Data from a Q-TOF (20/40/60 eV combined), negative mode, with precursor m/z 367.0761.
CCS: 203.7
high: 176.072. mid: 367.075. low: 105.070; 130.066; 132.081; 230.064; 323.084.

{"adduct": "[M-H]-", "candidate_formulas": "C11H18ClFN6O3S (0.0 ppm), C17H10F2N6O2 (+0.1 ppm), C19H16N2O4S (+0.8 ppm), C17H18FO6P (+2.4 ppm), C14H16F4N2O3S (+4.3 ppm); 153 CHNOPSFCl formulas within 10 ppm", "formula": "C19H16N2O4S", "precursor_ion": "C19H15N2O4S-", "fragments": "323.084 C18H15N2O2S-; 176.072 C10H10NO2-", "groups": "carboxylic acid, amide, benzene ring, furan, thiazole", "smiles": "O=C(O)C1Cc2ccccc2CN1C(=O)Cc1csc(-c2ccoc2)n1", "name": "2-{2-[2-(furan-3-yl)-1,3-thiazol-4-yl]acetyl}-1,2,3,4-tetrahydroisoquinoline-3-carboxylic acid"}
